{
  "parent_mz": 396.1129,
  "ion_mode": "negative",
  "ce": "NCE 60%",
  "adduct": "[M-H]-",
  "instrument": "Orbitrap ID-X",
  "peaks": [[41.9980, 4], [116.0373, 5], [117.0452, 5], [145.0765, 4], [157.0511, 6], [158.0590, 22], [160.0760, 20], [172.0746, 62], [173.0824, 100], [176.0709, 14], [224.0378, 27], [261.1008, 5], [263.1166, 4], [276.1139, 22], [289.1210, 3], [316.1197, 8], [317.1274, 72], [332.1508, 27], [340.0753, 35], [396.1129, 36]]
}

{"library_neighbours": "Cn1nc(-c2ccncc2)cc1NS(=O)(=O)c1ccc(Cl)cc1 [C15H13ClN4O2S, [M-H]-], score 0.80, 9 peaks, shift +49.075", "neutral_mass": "397.1209", "formula": "C19H19N5O3S", "fragments": "224.0378 C10H10NO3S-; 173.0824 C9H9N4-; 160.0760 C10H10NO-", "smiles": "O=C1CCCN1c1ccc(S(=O)(=O)Nc2ccc(-c3nncn3C)cc2)cc1"}
